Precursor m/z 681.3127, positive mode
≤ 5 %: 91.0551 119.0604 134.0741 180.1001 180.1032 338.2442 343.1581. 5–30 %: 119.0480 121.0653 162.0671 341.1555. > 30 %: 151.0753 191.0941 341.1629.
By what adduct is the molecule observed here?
[2M+H]+
What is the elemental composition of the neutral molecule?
C18H20N4O3
Connectivity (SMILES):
COc1ccccc1C(CO)NCc1nc(-c2cc(C)ccn2)no1
MS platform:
Bruker timsTOF Pro 2
Energy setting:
stepped 20/40/60 eV
Collision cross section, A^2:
255.8
